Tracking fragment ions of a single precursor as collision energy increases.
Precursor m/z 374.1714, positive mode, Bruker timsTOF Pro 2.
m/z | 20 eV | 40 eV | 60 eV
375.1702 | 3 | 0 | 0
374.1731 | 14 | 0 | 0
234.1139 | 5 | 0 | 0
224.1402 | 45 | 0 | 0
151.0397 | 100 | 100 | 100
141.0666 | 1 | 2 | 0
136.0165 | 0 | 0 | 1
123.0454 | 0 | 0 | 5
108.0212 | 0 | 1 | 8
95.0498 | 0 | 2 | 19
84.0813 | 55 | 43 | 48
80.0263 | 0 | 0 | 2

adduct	[M+H]+
fragments	224.1402 C11H18N3O2+; 151.0397 C8H7O3+; 95.0498 C6H7O+; 84.0813 C5H10N+
formula	C19H23N3O5
smiles	COc1ccc(C(=O)N2CCCCC2c2nnc(C3CCCO3)o2)c(O)c1
